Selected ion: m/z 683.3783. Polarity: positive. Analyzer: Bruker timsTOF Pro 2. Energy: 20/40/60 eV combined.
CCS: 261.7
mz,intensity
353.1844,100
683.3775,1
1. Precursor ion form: [2M+Na]+
2. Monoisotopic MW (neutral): 330.1943
3. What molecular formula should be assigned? C19H26N2O3
4. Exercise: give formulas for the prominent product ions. 353.1844 C19H26N2NaO3+
5. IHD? 8
